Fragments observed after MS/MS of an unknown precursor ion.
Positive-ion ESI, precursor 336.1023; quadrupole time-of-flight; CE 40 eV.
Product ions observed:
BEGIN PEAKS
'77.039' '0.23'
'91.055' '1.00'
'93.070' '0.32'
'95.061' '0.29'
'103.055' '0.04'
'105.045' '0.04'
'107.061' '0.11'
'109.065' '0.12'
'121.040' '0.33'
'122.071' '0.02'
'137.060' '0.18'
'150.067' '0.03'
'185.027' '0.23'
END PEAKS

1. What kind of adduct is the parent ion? [M+H]+
2. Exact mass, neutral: 335.0940
3. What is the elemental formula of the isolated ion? C15H18N3O4S+
4. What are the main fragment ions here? 121.040 C6H5N2O+; 93.070 C7H9+; 91.055 C7H7+
5. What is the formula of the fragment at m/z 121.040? C6H5N2O+
6. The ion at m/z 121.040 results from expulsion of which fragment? C9H13NO3S
7. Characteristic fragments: 77.039 = phenyl
8. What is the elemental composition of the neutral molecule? C15H17N3O4S
9. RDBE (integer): 9
10. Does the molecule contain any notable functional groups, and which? amide; methoxy; sulfonamide; benzene ring; pyridine
11. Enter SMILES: COc1ccc(C)cc1S(=O)(=O)NCC(=O)Nc1cccnc1
